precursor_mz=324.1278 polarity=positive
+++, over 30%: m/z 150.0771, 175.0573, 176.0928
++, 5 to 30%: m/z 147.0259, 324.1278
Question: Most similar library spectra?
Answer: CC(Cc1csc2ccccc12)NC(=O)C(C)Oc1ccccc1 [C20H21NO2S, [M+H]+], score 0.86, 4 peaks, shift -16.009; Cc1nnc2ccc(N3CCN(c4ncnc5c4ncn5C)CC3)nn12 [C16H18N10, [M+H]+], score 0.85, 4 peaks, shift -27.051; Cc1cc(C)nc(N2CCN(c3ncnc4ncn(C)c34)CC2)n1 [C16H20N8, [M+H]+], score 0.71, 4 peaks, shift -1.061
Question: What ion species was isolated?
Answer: [M+H]+
Question: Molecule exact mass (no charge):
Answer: 323.1205
Question: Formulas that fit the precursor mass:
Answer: C17H17N5S (+0.2 ppm), C10H20F3NO7 (+4.1 ppm), C15H24Cl2FNO (-4.3 ppm); 21 CHNOPSFCl formulas within 5 ppm
Question: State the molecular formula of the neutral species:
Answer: C17H17N5S
Question: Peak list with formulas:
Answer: 176.0928 C8H10N5+; 175.0573 C11H11S+; 150.0771 C6H8N5+
Question: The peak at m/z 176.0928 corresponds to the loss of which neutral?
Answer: C9H8S
Question: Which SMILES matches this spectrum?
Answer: c1nc2c(NC(C)Cc3csc4ccccc34)ncnc2n1C
Question: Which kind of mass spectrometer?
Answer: Orbitrap ID-X
Question: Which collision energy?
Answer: NCE 30
